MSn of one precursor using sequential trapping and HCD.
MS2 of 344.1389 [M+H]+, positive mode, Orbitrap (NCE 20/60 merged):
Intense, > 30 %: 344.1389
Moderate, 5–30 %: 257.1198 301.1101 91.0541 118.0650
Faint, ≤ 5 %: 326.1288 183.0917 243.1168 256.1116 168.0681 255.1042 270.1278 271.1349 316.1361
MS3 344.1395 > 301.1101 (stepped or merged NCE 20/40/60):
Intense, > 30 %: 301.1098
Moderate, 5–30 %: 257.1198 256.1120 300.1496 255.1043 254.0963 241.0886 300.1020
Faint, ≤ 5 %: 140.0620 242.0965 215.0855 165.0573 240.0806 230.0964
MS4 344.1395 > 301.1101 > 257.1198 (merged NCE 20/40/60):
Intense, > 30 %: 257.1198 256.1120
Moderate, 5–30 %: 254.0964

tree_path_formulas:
C21H18N3O2+ -(CH3N2)-> C20H15NO2+ -(CO2)-> C19H15N+
{"formula": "C21H17N3O2", "smiles": "c1cc(C)ccc1-c1[nH]nc2nc(-c3ccc(C)cc3)cc(C(=O)O)c12"}
